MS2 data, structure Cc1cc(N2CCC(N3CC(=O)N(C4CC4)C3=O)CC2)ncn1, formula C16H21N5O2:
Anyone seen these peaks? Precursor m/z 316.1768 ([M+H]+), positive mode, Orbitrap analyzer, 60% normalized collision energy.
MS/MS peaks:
strong (>30%): 122.071
medium (5-30%): 316.177 179.081 176.118 148.087 68.049
weak (<5%): 123.079 67.054
